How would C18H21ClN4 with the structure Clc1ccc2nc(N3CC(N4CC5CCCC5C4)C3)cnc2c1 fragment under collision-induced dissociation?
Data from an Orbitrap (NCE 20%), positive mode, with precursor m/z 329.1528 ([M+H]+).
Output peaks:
124.112 Th, 429 "C8H14N+"; 136.112 Th, 111 "C9H14N+"
138.128 Th, 22 "C9H16N+"; 150.128 Th, 36 "C10H16N+"
165.139 Th, 20 "C10H17N2+"; 192.032 Th, 104 "C9H7ClN3+"
218.048 Th, 41 "C11H9ClN3+"; 220.064 Th, 353 "C11H11ClN3+"
329.153 Th, 1000 "C18H22ClN4+"
